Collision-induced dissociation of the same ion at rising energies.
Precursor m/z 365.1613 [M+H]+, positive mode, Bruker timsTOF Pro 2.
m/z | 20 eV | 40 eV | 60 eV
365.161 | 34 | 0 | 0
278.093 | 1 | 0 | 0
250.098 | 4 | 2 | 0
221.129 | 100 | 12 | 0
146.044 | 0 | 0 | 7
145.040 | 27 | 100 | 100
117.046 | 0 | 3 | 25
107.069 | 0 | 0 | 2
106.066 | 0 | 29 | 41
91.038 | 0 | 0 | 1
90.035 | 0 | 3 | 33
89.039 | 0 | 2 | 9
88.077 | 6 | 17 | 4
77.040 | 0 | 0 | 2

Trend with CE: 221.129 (C12H17N2O2+) dominant early, 145.040 (C8H5N2O+) dominant late.
1. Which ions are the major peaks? 221.129 C12H17N2O2+; 145.040 C8H5N2O+; 117.046 C7H5N2+; 106.066 C7H8N+; 90.035 C6H4N+; 88.077 C4H10NO+
2. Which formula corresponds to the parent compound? C20H20N4O3
3. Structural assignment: O=C(Nc1ccc(CC(=O)N2CCOCC2)cc1)c1n[nH]c2ccccc12
